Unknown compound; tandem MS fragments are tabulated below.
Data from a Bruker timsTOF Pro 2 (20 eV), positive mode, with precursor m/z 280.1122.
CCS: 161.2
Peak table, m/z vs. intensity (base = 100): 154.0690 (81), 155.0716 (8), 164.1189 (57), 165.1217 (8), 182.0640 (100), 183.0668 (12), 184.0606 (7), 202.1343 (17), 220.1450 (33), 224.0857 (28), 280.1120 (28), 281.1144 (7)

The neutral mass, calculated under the [M+H]+ assumption, is 280.1122 - 1.0073 = 279.1049 Da.
How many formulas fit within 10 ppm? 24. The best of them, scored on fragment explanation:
C10H18FN3O3S -1.3 ppm, 70%
C13H17N3O2S +2.8 ppm, 88%
C8H18ClN7S +5.8 ppm, 59%
Taking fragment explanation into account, C13H17N3O2S ranks highest (+2.8 ppm; RDBE 7).
MS2 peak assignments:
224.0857 C10H14N3OS+, loss of C3H4O
182.0640 C9H12NOS+, loss of C4H6N2O
154.0690 C8H12NS+, loss of C5H6N2O2
Parts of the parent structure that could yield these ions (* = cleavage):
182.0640 *Cn1c2c(sc1=O)CC(C)CC2
Top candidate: 3-[(5-ethyl-1,2,4-oxadiazol-3-yl)methyl]-6-methyl-2,3,4,5,6,7-hexahydro-1,3-benzothiazol-2-one, C13H17N3O2S, SMILES CCc1nc(Cn2c3c(sc2=O)CC(C)CC3)no1
